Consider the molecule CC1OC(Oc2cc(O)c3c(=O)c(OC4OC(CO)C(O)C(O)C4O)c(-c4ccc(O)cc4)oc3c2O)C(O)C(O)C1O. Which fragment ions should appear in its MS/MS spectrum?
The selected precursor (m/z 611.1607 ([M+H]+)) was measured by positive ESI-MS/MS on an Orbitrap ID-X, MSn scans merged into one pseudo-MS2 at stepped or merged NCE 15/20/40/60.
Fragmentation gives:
55.018 (3) = C3H3O+
65.038 (4) = C5H5+
68.997 (6) = C3HO2+
69.033 (2) = C4H5O+
85.028 (6) = C4H5O2+
95.013 (2) = C5H3O2+
107.049 (5)
121.028 (14)
123.007 (4) = C6H3O3+
131.049 (4)
145.065 (2)
169.013 (27)
181.013 (2)
303.050 (100) = C15H11O7+
449.107 (26) = C21H21O11+
